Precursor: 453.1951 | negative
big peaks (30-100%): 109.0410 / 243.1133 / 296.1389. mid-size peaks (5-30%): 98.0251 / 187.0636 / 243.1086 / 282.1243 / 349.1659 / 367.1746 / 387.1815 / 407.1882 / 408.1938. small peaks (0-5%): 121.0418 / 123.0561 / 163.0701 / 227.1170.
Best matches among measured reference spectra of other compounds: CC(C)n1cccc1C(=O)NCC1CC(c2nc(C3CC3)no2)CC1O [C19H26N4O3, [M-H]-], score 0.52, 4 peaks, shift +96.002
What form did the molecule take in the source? [M+HCOO]-
Neutral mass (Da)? 408.1973
Molecular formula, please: C20H26F2N4O3
For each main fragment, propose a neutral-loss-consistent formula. 407.1882 C20H25F2N4O3-; 387.1815 C20H24FN4O3-; 349.1659 C20H21N4O2-; 296.1389 C17H18N3O2-; 282.1243 C16H16N3O2-; 243.1133 C14H15N2O2-; 109.0410 C5H5N2O-; 98.0251 C4H4NO2-
Structure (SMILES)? n1(-c2cccc(OC)c2)nc(C)c(C2COCCN2CC(=O)NCC(F)F)c1C
Which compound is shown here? N-(2,2-difluoroethyl)-2-{3-[1-(3-methoxyphenyl)-3,5-dimethyl-1H-pyrazol-4-yl]morpholin-4-yl}acetamide
Instrument: Bruker timsTOF Pro 2
Energy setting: 40 eV
Collision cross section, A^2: 202.1
